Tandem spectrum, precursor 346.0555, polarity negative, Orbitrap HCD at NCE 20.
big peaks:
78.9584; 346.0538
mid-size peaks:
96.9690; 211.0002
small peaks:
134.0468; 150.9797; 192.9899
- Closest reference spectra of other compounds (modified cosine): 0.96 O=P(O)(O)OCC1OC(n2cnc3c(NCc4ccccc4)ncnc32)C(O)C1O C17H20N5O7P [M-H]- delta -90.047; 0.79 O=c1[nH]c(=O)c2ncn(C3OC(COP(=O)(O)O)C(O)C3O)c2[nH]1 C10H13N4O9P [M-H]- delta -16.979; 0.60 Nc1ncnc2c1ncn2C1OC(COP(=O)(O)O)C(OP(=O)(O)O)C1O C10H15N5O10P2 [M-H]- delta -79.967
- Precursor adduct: [M-H]-
- Which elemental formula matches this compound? C10H14N5O7P
- Identify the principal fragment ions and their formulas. 96.9690 H2O4P-, 78.9584 O3P-
- Identify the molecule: 5'-adenylic acid
- Assigned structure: Nc1ncnc2c1ncn2C1OC(COP(=O)(O)O)C(O)C1O
- What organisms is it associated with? Homo sapiens, Caenorhabditis elegans, Phaseolus vulgaris, Arabidopsis thaliana
